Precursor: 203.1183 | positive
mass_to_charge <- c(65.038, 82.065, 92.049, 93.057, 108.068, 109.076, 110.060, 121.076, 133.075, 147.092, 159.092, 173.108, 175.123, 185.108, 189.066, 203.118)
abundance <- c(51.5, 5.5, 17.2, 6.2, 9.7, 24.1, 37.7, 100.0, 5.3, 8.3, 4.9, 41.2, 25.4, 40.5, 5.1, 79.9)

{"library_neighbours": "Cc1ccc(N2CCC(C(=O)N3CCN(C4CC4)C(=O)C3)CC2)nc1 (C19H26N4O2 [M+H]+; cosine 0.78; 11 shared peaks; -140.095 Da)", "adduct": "[M+H-H2O]+", "neutral_mass": "220.1212", "candidate_formulas": "C12H16N2O2 (+1.9 ppm), C9H17FN2O3 (-3.3 ppm)", "formula": "C12H16N2O2", "precursor_ion": "C12H15N2O+", "fragments": "185.108 C12H13N2+, 175.123 C11H15N2+, 173.108 C11H13N2+, 121.076 C7H9N2+, 110.060 C6H8NO+, 109.076 C6H9N2+, 92.049 C6H6N+, 65.038 C5H5+", "groups": "carboxylic acid, pyridine, piperidine", "smiles": "Cc1ccc(N2CCC(C(=O)O)CC2)nc1", "instrument": "Orbitrap ID-X, MSn scans merged into one pseudo-MS2", "collision_energy": "NCE 20/30/40/60 merged"}
